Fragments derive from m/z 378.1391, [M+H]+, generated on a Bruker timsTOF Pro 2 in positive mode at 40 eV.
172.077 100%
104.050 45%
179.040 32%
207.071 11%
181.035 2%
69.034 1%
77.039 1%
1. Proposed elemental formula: C20H19N5OS
2. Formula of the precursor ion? C20H20N5OS+
3. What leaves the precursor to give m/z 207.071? C11H9NO
4. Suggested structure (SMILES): CCn1c(SCc2nc(-c3ccccc3)oc2C)nnc1-c1ccncc1
